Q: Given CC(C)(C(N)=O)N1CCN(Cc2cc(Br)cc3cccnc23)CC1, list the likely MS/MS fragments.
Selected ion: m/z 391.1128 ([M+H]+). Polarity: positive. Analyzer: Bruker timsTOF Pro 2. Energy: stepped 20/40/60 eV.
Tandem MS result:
peak_list = {126.1160: 24, 127.1225: 14, 141.0580: 31, 219.9760: 55, 346.0924: 35, 391.1142: 100}
Collision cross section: 185.7
